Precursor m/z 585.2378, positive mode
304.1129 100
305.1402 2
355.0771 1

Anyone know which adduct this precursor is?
[2M+Na]+
Neutral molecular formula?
C12H18F3NO3
Rings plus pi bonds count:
3
MS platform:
Bruker timsTOF Pro 2
Energy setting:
20 eV
CCS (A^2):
223.7
